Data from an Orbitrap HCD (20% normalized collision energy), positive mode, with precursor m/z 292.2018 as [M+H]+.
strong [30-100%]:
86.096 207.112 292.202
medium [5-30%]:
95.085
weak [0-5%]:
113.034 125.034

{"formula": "C16H25N3O2", "fragments": "207.112 C11H15N2O2+, 125.034 C5H5N2O2+, 113.034 C4H5N2O2+, 95.085 C7H11+, 86.096 C5H12N+", "neutral_losses": "C5H11N (piperidine) to 207.112", "smiles": "O=C(NCC1(N2CCCCC2)CCCCC1)c1ccon1"}
